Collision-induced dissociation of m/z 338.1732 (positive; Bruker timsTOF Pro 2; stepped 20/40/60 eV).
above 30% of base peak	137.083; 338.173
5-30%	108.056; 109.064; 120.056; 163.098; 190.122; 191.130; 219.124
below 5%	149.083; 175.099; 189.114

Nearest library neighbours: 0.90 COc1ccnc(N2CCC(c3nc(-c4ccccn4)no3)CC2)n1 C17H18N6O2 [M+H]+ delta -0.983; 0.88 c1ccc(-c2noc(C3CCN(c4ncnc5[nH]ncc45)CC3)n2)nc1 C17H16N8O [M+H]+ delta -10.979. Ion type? [M+H]+. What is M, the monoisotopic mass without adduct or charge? 337.1651. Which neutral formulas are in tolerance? C17H19N7O (+2.4 ppm), C13H25ClFN5O2 (-6.4 ppm), C16H26F3NOS (-8.3 ppm), C15H29Cl2N3O (-8.4 ppm); 37 CHNOPSFCl formulas within 10 ppm. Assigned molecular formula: C17H19N7O. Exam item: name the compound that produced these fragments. 4-methyl-6-{4-[3-(pyridin-2-yl)-1,2,4-oxadiazol-5-yl]piperidin-1-yl}pyrimidin-2-amine. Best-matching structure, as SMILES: Cc1cc(N2CCC(c3nc(-c4ccccn4)no3)CC2)nc(N)n1.
